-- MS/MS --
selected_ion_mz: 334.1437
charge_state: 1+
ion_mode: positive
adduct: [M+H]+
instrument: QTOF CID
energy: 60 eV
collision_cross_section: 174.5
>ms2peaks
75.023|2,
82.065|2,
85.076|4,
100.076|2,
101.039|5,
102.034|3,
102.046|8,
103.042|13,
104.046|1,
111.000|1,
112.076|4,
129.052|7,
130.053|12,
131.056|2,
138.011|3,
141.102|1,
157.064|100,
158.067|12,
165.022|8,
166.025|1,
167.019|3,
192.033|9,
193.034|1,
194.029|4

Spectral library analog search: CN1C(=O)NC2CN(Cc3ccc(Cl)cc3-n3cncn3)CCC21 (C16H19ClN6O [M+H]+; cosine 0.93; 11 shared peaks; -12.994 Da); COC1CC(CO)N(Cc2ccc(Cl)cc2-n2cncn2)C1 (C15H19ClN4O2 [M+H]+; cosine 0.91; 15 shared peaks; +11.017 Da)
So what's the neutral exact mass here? 333.1356
Based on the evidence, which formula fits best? C16H20ClN5O
double_bond_equivalents: 9
Substructure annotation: tertiary amine, benzene ring, morpholine, pyrrolidine, aryl chloride
What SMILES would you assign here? CN1CCOC2CN(Cc3ccc(Cl)cc3-n3cncn3)CC21
